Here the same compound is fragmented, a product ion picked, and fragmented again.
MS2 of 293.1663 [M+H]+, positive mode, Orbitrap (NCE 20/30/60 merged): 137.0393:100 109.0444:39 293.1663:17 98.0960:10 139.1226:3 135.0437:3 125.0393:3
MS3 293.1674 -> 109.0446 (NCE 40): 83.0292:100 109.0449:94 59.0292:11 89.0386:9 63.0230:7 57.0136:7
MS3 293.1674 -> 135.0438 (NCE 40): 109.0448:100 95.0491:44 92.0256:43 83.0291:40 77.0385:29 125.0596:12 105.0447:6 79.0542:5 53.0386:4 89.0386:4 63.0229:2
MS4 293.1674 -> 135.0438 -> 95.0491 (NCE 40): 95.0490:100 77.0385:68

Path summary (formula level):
C16H22FN2O2+ -(C9H16N2O2)-> C7H6F+
Anyone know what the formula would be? C16H21FN2O2
Structure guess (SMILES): CC(=O)NCC1CCN(C(=O)c2ccc(F)cc2C)CC1
